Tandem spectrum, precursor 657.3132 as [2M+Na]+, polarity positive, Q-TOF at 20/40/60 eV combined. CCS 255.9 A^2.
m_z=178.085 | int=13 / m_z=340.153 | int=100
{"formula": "C18H23NO4", "smiles": "C1COC(CN(CCC(=O)O)C(=O)c2ccc3c(c2)CCC3)C1", "name": "3-[1-(2,3-dihydro-1H-inden-5-yl)-N-[(oxolan-2-yl)methyl]formamido]propanoic acid"}
